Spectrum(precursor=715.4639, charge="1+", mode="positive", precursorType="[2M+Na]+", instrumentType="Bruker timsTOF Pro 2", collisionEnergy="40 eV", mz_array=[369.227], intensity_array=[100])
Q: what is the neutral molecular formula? C19H30N4O2
